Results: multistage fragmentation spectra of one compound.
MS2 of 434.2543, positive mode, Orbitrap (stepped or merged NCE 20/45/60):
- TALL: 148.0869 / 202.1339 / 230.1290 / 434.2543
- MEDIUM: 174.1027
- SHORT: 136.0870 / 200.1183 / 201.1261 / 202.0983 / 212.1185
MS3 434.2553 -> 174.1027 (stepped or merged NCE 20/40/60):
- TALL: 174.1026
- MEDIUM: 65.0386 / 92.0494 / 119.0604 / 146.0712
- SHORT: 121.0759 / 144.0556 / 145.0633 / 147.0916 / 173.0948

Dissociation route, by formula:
C25H32N5O2+ -(C15H20N2O2)-> C10H12N3+
1. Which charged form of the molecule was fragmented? [M+H]+
2. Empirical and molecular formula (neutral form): C25H31N5O2
3. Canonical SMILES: CC(=O)c1ccc(N2CCN(C(=O)C3CCN(c4cc5c(nn4)CCC5)CC3)CC2)cc1
